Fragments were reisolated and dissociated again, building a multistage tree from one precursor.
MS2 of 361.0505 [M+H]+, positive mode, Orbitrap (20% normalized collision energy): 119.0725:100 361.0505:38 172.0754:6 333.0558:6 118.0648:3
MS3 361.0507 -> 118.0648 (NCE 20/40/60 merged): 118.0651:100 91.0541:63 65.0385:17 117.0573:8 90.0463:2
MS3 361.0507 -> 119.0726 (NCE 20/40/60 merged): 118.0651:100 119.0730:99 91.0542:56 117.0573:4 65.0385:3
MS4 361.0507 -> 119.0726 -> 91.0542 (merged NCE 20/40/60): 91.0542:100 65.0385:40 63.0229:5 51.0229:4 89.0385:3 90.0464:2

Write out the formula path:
C18H15Cl2N2O2+ -(C10H7Cl2NO2)-> C8H8N+
C18H15Cl2N2O2+ -(C10H6Cl2NO2)-> C8H9N+ -(CH2N)-> C7H7+
Which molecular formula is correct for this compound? C18H14Cl2N2O2. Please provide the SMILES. O=C1CC(N2CCc3ccccc32)C(=O)N1c1cc(Cl)cc(Cl)c1.
